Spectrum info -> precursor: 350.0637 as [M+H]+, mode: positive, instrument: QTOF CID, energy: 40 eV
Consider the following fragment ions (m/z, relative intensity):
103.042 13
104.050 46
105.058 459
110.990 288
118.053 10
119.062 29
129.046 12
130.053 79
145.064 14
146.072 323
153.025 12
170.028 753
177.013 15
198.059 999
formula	C15H15N3O3S2
smiles	CCS(=O)(=O)c1cccc(NCc2noc(-c3cccs3)n2)c1
